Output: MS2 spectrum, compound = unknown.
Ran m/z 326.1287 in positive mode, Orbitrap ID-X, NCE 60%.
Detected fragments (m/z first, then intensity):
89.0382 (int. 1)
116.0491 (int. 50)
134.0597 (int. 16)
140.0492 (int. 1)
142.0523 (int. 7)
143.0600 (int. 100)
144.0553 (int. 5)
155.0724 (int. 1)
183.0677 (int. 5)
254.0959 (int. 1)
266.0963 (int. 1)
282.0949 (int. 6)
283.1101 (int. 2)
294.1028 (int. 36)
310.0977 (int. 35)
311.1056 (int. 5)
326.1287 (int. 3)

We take [M+H]+, so the intact neutral weighs 326.1287 - 1.0073 = 325.1214 Da.
23 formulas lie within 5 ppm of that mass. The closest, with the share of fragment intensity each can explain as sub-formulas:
C21H15N3O -0.3 ppm, 98%
C11H13F2N9O +1.0 ppm, 98%
C13H19N5O3S +1.7 ppm, 98%
Candidate C21H15N3O preferred (-0.3 ppm, RDBE 16); candidates such as C11H13F2N9O achieve the same coverage only with more heteroatom kinds.
Annotated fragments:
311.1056 C20H13N3O+, loss of a methyl radical (CH3)
310.0977 C20H12N3O+, loss of CH4
294.1028 C20H12N3+, loss of methanol (CH4O)
Fragment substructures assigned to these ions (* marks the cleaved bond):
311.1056 *Oc1ccc2ccccc2c1-c1nnc2ccc3ccccc3n12
310.0977 *Oc1ccc2ccccc2c1-c1nnc2ccc3ccccc3n12
294.1028 *c1ccc2ccccc2c1-c1nnc2ccc3ccccc3n12
Here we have 1-(2-methoxynaphthalen-1-yl)-[1,2,4]triazolo[4,3-a]quinoline, C21H15N3O, whose SMILES is COc1ccc2ccccc2c1-c1nnc2ccc3ccccc3n12.
